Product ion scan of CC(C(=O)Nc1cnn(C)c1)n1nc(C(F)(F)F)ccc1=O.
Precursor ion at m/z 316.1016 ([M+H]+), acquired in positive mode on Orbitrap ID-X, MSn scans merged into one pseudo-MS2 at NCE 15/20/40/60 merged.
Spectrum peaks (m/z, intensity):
<peaks>
[191.042,100]
[219.038,59]
[165.027,50]
[145.021,18]
[98.071,16]
[69.013,14]
[97.008,13]
[117.014,5]
</peaks>
